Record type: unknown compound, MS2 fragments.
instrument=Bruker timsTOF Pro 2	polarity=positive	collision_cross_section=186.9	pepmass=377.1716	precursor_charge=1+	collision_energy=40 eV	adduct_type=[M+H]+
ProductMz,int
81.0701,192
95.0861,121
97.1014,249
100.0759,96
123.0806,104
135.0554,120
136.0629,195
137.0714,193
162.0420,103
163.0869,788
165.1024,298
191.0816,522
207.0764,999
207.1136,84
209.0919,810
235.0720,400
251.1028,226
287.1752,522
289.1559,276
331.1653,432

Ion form [M+H]+; neutral M computed as 377.1716 - 1.0073 = 376.1643.
Taking C19H24N2O6 from the 94 candidates at 10 ppm (+2.4 ppm error, RDBE 9).
Fragment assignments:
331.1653 C18H23N2O4+, loss of formic acid (or H2O + CO) (CH2O2)
289.1559 C16H21N2O3+, loss of C3H4O3
287.1752 C17H23N2O2+, loss of C2H2O4
235.0720 C11H11N2O4+, loss of C8H14O2
209.0919 C10H13N2O3+, loss of C9H12O3
207.0764 C10H11N2O3+, loss of C9H14O3
191.0816 C10H11N2O2+, loss of C9H14O4
165.1024 C9H13N2O+, loss of C10H12O5
163.0869 C9H11N2O+, loss of C10H14O5
Bond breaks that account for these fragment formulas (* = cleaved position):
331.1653 *C1(CC(=O)Nc2ccc(N3CCOC3=O)c(OC)c2)CCCCC1
235.0720 *C(=O)Nc1ccc(N2CCOC2=O)c(OC)c1
209.0919 *Nc1ccc(N2CCOC2=O)c(OC)c1
207.0764 *Nc1ccc(N2CCOC2=O)c(OC)c1
Note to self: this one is COc1cc(NC(=O)CC2(C(=O)O)CCCCC2)ccc1N1CCOC1=O, C19H24N2O6.
